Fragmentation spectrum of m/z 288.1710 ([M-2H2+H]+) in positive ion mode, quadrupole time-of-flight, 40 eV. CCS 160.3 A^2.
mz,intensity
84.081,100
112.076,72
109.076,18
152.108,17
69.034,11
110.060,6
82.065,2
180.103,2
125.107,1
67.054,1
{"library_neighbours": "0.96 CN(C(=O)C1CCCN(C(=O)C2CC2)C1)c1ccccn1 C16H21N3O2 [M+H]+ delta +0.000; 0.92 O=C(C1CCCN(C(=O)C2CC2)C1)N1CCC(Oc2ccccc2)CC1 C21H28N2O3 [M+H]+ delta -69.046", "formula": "C16H25N3O2", "precursor_ion": "C16H22N3O2+", "smiles": "CC(C)n1ccc(C(=O)NC(C2CC2)C(CO)C2CC2)n1", "name": "N-(1,2-dicyclopropyl-3-hydroxypropyl)-1-(propan-2-yl)-1H-pyrazole-3-carboxamide"}
